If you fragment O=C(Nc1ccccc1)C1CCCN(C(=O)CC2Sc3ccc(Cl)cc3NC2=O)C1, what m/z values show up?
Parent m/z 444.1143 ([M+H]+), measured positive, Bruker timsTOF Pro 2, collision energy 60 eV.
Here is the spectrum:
84.0813 310 C5H10N+
112.0762 203 C6H10NO+
120.0453 23 C7H6NO+
169.9832 687 C7H5ClNS+
176.1080 36 C11H14NO+
183.9989 73 C8H7ClNS+
187.1227 31 C12H15N2+
193.9822 59 C9H5ClNS+
197.9780 999 C8H5ClNOS+
211.9929 33 C9H7ClNOS+
221.9780 201 C10H5ClNOS+
